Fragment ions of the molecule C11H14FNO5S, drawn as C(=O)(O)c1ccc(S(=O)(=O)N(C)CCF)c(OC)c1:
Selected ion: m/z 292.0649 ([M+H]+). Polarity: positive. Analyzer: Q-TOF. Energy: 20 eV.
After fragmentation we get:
292.0651 13
215.0016 100
167.0349 16
123.0446 3
121.0287 2
95.0495 6
79.0547 4
76.0561 3
Collision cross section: 158.1
